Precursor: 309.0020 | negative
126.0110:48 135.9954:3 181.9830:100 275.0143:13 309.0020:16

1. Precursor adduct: [M-H]-
2. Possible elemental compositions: C14H12Cl2N2S (-1.8 ppm), C11H6F4O6 (-2.5 ppm), C9H9ClF2N4O2S (-3.2 ppm), C12H10N2O4S2 (+3.5 ppm), C9H15Cl2F2O3P (-3.6 ppm); 42 CHNOPSFCl formulas within 5 ppm
3. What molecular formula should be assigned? C14H12Cl2N2S
4. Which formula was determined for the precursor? C14H11Cl2N2S-
5. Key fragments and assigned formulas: 181.9830 C8H5ClNS-, 126.0110 C6H5ClN-
6. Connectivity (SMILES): S=C(NCc1cccc(Cl)c1)Nc1ccc(Cl)cc1
7. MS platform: Orbitrap ID-X
8. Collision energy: 20% (normalized)
